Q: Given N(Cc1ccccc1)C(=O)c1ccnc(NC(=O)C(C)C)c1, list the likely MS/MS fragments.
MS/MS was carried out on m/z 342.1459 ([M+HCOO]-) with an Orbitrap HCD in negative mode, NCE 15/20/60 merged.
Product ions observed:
41.9981 3
44.9977 29
93.0453 51
163.0870 8
296.1401 100
